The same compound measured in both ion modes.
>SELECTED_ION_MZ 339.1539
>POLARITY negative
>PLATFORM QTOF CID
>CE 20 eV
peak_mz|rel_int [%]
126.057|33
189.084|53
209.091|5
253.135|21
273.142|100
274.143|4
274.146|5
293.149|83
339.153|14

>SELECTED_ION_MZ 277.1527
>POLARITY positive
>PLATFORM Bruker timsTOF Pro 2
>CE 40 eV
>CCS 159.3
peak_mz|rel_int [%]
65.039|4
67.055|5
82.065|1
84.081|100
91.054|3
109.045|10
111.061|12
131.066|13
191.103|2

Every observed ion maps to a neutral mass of 294.1557 from 339.1539 as [M+HCOO]-, 294.1560 from 277.1527 as [M+H-H2O]+.
Formula: C13H21F3N2O2. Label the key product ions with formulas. from the [M+H-H2O]+ precursor, 131.066 C7H9F2+; 111.061 C7H8F+; 109.045 C7H6F+; 84.081 C5H10N+; 67.055 C5H7+. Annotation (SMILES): CC1(O)CC(NC(=O)NC(C2CCCC2)C(F)(F)F)C1. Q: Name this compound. 1-(1-cyclopentyl-2,2,2-trifluoroethyl)-3-[(1r,3s)-3-hydroxy-3-methylcyclobutyl]urea.
